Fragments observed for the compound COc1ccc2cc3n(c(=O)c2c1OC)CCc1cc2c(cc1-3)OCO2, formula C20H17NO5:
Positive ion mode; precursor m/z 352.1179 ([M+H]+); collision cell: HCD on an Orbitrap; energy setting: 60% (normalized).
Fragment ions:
276.066: 4 <C17H10NO3+>,
294.077: 86 <C17H12NO4+>,
308.092: 11 <C18H14NO4+>,
319.084: 4 <C19H13NO4+>,
320.092: 4 <C19H14NO4+>,
322.071: 100 <C18H12NO5+>
